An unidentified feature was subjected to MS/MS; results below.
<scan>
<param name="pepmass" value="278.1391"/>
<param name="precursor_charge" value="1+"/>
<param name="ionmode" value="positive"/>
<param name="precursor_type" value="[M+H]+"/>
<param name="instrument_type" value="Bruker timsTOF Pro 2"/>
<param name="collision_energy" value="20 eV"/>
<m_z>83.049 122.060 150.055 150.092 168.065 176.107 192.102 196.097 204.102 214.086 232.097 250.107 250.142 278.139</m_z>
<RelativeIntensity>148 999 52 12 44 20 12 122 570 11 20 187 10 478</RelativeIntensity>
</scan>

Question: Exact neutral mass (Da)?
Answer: 277.1314
Question: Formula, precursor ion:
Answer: C15H20NO4+
Question: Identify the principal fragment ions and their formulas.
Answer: 250.107 C13H16NO4+; 204.102 C12H14NO2+; 196.097 C10H14NO3+; 122.060 C7H8NO+; 83.049 C5H7O+
Question: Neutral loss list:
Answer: C2H4 (ethylene) to 250.107, C3H6O2 (C3H6O2 (methyl acetate or propionic acid)) to 204.102
Question: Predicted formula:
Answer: C15H19NO4
Question: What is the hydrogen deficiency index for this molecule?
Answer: 7
Question: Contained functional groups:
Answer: ester; amide; benzene ring
Question: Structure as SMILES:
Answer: CCOC(=O)COc1cccc(NC(=O)C2CCC2)c1
